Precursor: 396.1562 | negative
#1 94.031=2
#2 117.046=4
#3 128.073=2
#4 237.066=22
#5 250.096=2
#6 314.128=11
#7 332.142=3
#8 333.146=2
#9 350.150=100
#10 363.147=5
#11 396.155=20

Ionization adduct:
[M+HCOO]-
What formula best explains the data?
C20H21N3O3
Tentative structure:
C1CN(C(=O)c2ccc(-n3cnc4ccccc43)cc2)CC(O)(CO)C1
Name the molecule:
1-[4-(1H-1,3-benzodiazol-1-yl)benzoyl]-3-(hydroxymethyl)piperidin-3-ol
Which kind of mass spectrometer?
Bruker timsTOF Pro 2
CE:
20 eV
CCS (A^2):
194.3
